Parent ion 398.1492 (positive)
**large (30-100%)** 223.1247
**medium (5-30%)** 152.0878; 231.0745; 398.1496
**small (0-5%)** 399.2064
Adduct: [M+H]+
Formula: C19H19F4N3O2
Precursor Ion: C19H20F4N3O2+
Fragments: 231.0745 C10H10F3N2O+; 223.1247 C12H16FN2O+
Smiles: CN(CC(=O)NCCc1ccc(F)cc1)CC(=O)Nc1ccc(F)c(F)c1F
Instrument: Bruker timsTOF Pro 2
Collision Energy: 20 eV
Ccs: 188.9
